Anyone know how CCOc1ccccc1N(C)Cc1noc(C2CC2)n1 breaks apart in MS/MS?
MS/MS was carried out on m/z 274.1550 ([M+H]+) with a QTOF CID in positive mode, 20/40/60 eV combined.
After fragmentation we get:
strong (>30%): 134.061 [C8H8NO+] 164.108 [C10H14NO+]
medium (5-30%): 149.084 [C9H11NO+]
weak (<5%): 77.039 [C6H5+] 93.034 [C6H5O+] 94.066 [C6H8N+] 104.050 [C7H6N+] 105.058 [C7H7N+] 120.045 [C7H6NO+] 120.081 [C8H10N+] 122.061 [C7H8NO+] 136.076 [C8H10NO+] 148.076 [C9H10NO+]
CCS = 163.9
